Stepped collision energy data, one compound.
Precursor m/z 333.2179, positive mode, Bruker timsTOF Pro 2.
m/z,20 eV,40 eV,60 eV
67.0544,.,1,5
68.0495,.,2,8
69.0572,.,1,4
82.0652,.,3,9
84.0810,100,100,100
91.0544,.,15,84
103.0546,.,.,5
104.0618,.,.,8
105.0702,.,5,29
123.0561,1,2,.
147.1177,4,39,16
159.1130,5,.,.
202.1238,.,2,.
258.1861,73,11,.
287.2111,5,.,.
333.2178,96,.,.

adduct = [M+H]+
fragments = 258.1861 C17H24NO+, 147.1177 C11H15+, 105.0702 C8H9+, 91.0544 C7H7+, 84.0810 C5H10N+
formula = C19H28N2O3
smiles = CCCCc1ccc(CC(=O)N2CCC(C)(NCC(=O)O)C2)cc1
